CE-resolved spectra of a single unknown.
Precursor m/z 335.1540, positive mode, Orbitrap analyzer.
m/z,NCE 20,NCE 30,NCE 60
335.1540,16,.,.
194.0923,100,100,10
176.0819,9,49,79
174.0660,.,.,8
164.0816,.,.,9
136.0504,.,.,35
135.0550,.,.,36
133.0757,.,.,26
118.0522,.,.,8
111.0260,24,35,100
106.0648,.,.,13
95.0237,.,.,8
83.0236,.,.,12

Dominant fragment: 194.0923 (C9H12N3O2+) at low energy, 111.0260 (C6H7S+) at high energy.
Question: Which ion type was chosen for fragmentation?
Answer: [M+H]+
Question: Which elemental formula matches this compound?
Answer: C16H22N4O2S
Question: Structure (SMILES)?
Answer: Cc1ccc(CN(C)C(=O)Nc2cc(C3CCCO3)nn2C)s1
Question: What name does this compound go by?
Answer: 3-methyl-1-[1-methyl-3-(oxolan-2-yl)-1H-pyrazol-5-yl]-3-[(5-methylthiophen-2-yl)methyl]urea
